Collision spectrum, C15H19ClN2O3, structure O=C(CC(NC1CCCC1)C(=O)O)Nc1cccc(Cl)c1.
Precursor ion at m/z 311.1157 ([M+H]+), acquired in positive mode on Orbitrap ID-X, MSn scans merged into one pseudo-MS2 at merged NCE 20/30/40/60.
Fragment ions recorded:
m/z;Abund
311.116;74
243.053;20
142.086;100
128.026;44
93.057;36
74.023;87
69.070;36
41.039;19
